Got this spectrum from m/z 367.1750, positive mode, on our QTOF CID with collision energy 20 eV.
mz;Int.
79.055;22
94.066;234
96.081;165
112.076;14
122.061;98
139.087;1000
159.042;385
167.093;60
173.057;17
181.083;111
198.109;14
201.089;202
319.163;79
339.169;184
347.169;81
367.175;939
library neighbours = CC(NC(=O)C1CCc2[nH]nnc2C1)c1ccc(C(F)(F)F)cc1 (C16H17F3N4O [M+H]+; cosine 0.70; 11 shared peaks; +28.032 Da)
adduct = [M+H]+
candidate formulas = C18H21F3N4O (+2.7 ppm), C14H27ClF4N2O2 (-5.4 ppm), C9H25ClF2N8O3 (-7.9 ppm); 67 CHNOPSFCl formulas within 10 ppm
formula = C18H21F3N4O
fragments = 201.089 C11H12F3+; 159.042 C8H6F3+; 96.081 C6H10N+
rdbe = 9
smiles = CCCC(NC(=O)C1CCc2[nH]nnc2C1)c1cccc(C(F)(F)F)c1
